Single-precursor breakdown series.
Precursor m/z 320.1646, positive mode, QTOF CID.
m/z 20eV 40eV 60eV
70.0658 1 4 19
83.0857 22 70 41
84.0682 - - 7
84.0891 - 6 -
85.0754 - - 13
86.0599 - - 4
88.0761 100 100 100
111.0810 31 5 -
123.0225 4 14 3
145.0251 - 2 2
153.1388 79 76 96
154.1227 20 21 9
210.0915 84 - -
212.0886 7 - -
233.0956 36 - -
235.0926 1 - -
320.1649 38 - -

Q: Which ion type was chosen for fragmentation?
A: [M+H]+
Q: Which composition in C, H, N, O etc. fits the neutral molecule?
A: C13H25N3O4S
Q: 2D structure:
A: O=C(CC1CCCC1)NCCNS(=O)(=O)N1CCOCC1
